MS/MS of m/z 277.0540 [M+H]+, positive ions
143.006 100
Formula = C14H10ClFN2O
Smiles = Cc1ccn(Cc2ccc(F)cc2Cl)c(=O)c1C#N
Instrument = Bruker timsTOF Pro 2
Collision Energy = 20 eV
Ccs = 158.8
